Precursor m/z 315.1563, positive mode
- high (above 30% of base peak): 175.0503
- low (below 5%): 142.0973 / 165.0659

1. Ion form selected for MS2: [M+H]+
2. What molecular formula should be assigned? C15H18N6O2
3. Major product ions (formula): 175.0503 C9H7N2O2+
4. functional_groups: amide; benzene ring; imidazole
5. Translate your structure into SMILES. CC(C)c1n[nH]c(CNC(=O)c2ccc3[nH]c(=O)n(C)c3c2)n1
6. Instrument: Orbitrap ID-X
7. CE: NCE 30
